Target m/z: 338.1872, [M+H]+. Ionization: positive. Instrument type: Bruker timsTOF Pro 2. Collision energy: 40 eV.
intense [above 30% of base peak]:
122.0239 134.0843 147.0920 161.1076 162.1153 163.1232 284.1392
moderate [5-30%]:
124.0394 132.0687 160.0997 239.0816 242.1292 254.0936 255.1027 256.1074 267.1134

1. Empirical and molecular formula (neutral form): C20H23N3O2
2. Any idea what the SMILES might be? CCN1CCN(C(=O)c2ccc(OCC3CC3)nc2)c2ccccc21
